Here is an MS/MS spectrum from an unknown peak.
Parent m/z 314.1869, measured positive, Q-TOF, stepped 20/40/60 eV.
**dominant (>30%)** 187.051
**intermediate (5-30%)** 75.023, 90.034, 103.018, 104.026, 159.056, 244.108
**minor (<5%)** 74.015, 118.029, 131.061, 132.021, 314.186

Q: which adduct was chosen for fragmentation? [M+H]+
Identify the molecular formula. C18H23N3O2
Enter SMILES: Cc1noc(-c2ccc(C(=O)N(C3CC3)C(C)C(C)C)cc2)n1
Best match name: N-cyclopropyl-4-(3-methyl-1,2,4-oxadiazol-5-yl)-N-(3-methylbutan-2-yl)benzamide
